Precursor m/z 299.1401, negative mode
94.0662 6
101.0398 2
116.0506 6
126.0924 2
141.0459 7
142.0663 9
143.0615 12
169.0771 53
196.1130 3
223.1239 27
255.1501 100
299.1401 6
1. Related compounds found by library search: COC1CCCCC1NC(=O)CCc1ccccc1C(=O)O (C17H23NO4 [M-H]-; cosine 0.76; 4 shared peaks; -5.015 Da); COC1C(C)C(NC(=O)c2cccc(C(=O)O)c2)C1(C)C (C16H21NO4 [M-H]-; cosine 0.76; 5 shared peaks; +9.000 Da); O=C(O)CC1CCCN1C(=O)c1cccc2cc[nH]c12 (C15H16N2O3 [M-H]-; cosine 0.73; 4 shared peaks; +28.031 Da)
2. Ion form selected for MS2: [M-H]-
3. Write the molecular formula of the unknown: C17H20N2O3
4. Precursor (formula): C17H19N2O3-
5. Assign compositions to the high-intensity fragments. 255.1501 C16H19N2O-, 223.1239 C15H15N2-, 169.0771 C11H9N2-, 143.0615 C9H7N2-, 141.0459 C9H5N2-
6. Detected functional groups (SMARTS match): carboxylic acid, methoxy, benzene ring, pyrazole
7. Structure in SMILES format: COC1CCC(C(=O)O)(n2cc(-c3ccccc3)cn2)CC1
8. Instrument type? Orbitrap ID-X, MSn scans merged into one pseudo-MS2
9. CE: stepped or merged NCE 20/30/40/60
